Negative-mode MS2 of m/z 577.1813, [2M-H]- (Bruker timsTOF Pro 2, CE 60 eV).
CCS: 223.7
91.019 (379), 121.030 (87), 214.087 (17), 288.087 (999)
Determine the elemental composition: C15H15NO5
Enter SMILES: O=C(O)C1CC2CCC1N2C(=O)c1cccc2c1OCO2
